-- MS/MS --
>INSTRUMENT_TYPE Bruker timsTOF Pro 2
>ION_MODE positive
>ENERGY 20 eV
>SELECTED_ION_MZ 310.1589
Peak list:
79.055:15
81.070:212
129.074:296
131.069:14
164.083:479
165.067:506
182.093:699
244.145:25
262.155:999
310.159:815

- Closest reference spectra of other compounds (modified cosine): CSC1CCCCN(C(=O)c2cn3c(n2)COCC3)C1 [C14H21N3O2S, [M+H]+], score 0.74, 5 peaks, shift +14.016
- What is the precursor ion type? [M+H]+
- Molecular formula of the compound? C15H23N3O2S
- RDBE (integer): 6
- Structure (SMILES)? CSC1CCCC(NC(=O)c2c(C)c(C)nn(C)c2=O)C1
